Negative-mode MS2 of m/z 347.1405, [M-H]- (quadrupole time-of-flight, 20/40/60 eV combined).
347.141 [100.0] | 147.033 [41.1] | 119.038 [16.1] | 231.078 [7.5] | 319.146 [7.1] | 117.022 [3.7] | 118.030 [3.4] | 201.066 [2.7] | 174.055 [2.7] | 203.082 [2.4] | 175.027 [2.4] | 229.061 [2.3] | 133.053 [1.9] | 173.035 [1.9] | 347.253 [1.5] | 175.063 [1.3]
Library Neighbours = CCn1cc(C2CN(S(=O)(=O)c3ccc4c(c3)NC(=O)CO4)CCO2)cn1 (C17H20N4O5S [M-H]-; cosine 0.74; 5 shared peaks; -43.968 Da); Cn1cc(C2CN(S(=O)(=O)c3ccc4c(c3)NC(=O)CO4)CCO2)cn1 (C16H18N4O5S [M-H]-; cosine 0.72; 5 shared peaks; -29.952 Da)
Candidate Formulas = C21H20N2O3 (+1.1 ppm), C20H25ClO3 (-4.2 ppm), C21H23ClF2 (+6.2 ppm); 69 CHNOPSFCl formulas within 10 ppm
Formula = C21H20N2O3
Precursor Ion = C21H19N2O3-
Fragments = 319.146 C20H19N2O2-; 231.078 C12H11N2O3-; 147.033 C8H5NO2-; 119.038 C7H5NO-; 118.030 C7H4NO-; 117.022 C7H3NO-
Smiles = O=C1COc2ccc(C(=O)N(C3CC3)C3CCc4ccccc43)cc2N1
